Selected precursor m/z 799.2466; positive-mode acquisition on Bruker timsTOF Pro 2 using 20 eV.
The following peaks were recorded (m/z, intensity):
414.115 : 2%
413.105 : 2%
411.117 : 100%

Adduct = [2M+Na]+
Formula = C20H24N2O2S2
Precursor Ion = C40H48N4NaO4S4+
Fragments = 411.117 C20H24N2NaO2S2+
